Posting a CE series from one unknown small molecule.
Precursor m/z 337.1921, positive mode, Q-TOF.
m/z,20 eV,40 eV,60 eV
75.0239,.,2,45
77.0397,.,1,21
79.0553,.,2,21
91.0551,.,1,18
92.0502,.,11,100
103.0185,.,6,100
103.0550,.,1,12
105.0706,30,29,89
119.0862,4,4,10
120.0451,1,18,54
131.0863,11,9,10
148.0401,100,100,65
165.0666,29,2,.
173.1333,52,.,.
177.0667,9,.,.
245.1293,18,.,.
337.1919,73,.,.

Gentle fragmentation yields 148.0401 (C8H6NO2+) as the main ion, while stronger fragmentation makes 103.0185 (C7H3O+) the main ion.
Question: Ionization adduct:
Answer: [M+H]+
Question: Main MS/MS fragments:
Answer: 245.1293 C14H17N2O2+; 173.1333 C13H17+; 165.0666 C8H9N2O2+; 148.0401 C8H6NO2+; 131.0863 C10H11+; 120.0451 C7H6NO+; 105.0706 C8H9+; 103.0550 C8H7+
Question: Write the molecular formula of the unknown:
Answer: C21H24N2O2
Question: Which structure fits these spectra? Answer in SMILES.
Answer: Cc1ccc(C2C(C)CCCN2C(=O)c2cccc(C(N)=O)c2)cc1
